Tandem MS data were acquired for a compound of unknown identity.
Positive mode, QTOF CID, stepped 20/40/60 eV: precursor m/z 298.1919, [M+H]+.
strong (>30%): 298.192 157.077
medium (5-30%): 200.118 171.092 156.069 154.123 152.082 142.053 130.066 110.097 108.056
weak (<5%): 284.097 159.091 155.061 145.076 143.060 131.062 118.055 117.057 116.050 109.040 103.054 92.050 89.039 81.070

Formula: C18H23N3O
Smiles: Cc1nc2ccccc2nc1CN1CCOC2CCCCC21
